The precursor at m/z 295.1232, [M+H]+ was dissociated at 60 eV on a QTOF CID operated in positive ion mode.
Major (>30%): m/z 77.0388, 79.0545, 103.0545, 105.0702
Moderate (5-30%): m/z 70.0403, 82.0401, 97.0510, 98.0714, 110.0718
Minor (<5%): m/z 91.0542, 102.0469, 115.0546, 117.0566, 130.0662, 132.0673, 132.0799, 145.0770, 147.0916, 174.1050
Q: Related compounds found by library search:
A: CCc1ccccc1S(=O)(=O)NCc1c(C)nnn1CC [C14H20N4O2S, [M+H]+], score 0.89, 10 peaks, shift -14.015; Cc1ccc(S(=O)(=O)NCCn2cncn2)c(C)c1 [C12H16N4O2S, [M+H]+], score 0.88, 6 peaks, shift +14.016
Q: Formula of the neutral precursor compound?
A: C13H18N4O2S
Q: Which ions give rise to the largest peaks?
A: 110.0718 C5H8N3+, 105.0702 C8H9+, 103.0545 C8H7+, 98.0714 C4H8N3+, 97.0510 C3H5N4+, 82.0401 C3H4N3+, 77.0388 C6H5+, 70.0403 C2H4N3+
Q: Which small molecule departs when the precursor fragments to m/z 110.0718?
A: C8H11NO2S
Q: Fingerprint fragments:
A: 77.0388 = phenyl
Q: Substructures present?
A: sulfonamide, benzene ring
Q: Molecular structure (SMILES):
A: CCn1cnnc1CNS(=O)(=O)c1cc(C)ccc1C
Q: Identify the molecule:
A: N-[(4-ethyl-4H-1,2,4-triazol-3-yl)methyl]-2,5-dimethylbenzene-1-sulfonamide
